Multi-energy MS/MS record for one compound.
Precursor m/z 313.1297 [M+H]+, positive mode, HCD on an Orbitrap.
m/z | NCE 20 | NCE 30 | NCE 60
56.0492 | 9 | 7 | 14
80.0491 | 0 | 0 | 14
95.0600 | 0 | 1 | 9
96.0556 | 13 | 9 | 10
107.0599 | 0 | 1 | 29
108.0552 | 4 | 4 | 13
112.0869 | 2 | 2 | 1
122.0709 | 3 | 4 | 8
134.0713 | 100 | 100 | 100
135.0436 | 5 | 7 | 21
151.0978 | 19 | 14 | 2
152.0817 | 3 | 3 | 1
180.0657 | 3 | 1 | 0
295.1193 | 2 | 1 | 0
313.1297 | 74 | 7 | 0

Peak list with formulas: 151.0978 C7H11N4+, 135.0436 C8H7O2+, 134.0713 C7H8N3+, 108.0552 C5H6N3+, 107.0599 C6H7N2+, 96.0556 C4H6N3+, 80.0491 C5H6N+, 56.0492 C3H6N+. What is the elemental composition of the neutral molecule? C16H16N4O3. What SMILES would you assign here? O=C(Cc1ccc2c(c1)OCO2)N1CC(Nc2ccncn2)C1.
